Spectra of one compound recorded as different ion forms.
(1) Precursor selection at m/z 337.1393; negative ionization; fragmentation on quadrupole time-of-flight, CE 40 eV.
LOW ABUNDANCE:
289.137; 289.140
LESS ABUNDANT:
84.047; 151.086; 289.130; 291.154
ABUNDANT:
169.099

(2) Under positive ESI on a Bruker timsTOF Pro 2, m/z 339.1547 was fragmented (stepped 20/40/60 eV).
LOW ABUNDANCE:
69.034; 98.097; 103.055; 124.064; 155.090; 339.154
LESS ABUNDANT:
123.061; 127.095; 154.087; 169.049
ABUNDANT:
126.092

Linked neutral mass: 338.1466 from 337.1393 as [M-H]-, 338.1474 from 339.1547 as [M+H]+
1. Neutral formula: C17H23FN2O2S
2. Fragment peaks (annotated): from the [M-H]- precursor, 291.154 C16H20FN2O2-; 289.137 C16H21N2OS-; 169.099 C8H13N2O2-; 151.086 C8H11N2O-; 84.047 C4H6NO-
3. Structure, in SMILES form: CCC(C(=O)NCc1ccc(F)cc1CSC)N1CCCC1=O
